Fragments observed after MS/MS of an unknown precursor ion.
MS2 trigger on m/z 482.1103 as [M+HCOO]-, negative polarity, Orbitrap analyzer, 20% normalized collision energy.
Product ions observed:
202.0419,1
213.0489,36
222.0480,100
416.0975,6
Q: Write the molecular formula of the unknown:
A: C22H17F2N5OS
Q: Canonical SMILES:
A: CC(c1nc(-c2ccc(C#N)cc2)cs1)C(O)(Cn1cncn1)c1ccc(F)cc1F
Q: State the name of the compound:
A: Ravuconazole
